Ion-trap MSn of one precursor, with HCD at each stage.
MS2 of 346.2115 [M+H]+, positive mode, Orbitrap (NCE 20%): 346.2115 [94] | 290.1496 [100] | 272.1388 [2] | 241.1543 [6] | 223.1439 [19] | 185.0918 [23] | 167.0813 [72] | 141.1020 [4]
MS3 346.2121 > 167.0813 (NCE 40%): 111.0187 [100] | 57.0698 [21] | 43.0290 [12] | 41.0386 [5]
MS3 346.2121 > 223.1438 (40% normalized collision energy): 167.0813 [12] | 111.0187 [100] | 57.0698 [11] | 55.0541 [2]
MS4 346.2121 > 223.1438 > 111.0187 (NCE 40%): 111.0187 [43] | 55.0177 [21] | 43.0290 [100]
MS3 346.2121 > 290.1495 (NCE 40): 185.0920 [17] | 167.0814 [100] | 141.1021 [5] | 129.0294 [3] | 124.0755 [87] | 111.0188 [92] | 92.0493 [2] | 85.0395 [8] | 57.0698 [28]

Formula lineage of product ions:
C19H28N3O3+ -(C11H17NO)-> C8H11N2O2+
C19H28N3O3+ -(C7H9NO)-> C12H19N2O2+
C19H28N3O3+ -(C4H8)-> C15H20N3O3+
FORMULA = C19H27N3O3
SMILES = COc1cccc(NC(=O)c2cn(CC(C)C)nc2OCC(C)C)c1
